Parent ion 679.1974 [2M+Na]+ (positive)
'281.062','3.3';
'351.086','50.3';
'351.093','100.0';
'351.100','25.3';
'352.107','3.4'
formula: C15H15F3N2O3
rdbe: 8
instrument: Bruker timsTOF Pro 2
collision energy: 20 eV
ccs: 240.6
